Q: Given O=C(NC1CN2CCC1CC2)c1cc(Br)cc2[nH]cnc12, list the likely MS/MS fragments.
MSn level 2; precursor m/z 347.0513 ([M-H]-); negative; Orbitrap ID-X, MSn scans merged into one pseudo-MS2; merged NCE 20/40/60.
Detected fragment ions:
"m/z (Th)","Height"
"78.9183","1000"
"115.0298","58"
"194.9555","572"
"347.0496","641"
